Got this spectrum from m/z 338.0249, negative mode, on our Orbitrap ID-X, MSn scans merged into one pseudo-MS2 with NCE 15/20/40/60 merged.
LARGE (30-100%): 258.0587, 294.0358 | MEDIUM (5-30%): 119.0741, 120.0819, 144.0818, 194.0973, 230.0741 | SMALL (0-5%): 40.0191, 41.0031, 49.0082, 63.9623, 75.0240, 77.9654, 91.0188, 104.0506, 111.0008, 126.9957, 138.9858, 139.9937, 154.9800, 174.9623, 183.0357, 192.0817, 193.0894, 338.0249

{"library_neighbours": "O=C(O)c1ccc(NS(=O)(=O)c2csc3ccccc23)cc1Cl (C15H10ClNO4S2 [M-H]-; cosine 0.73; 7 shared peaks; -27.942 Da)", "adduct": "[M-H]-", "formula": "C15H14ClNO4S", "groups": "carboxylic acid, aniline nitrogen, sulfonamide, benzene ring, aryl chloride", "smiles": "Cc1ccc(NS(=O)(=O)c2ccc(Cl)c(C(=O)O)c2)cc1C"}
